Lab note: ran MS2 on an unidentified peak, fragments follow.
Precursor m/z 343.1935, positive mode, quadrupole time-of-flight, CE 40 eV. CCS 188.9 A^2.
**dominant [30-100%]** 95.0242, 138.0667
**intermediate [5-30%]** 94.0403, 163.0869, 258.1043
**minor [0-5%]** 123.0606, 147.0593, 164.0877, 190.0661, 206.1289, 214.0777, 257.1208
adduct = [M+H]+
formula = C19H23FN4O
smiles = O=C(c1ccnn1C1CCCC1)N1CCNCC1c1cccc(F)c1
